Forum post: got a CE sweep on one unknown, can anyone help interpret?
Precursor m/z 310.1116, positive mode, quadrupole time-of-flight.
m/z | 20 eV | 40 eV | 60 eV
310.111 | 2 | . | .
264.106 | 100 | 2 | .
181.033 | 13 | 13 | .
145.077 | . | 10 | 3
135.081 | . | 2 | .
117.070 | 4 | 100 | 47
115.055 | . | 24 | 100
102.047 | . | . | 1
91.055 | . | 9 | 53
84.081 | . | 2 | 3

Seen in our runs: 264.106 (C14H18NO2S+) tops the low-energy scan, 115.055 (C9H7+) tops the high-energy scan.
{"adduct": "[M+H]+", "fragments": "264.106 C14H18NO2S+, 181.033 C9H9O2S+, 117.070 C9H9+, 115.055 C9H7+, 91.055 C7H7+", "formula": "C15H19NO4S", "smiles": "c1cc(S(=O)(=O)N2CCC(C)C2C(=O)O)cc2c1CCC2"}
